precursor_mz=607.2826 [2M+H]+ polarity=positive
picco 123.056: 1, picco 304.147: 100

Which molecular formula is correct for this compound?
C16H18FN3O2
Report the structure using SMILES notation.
Cc1c(C(=O)N2CCOC(c3ccc(F)cc3)C2)cnn1C
MS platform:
Bruker timsTOF Pro 2
Collision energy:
20 eV
CCS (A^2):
249.6
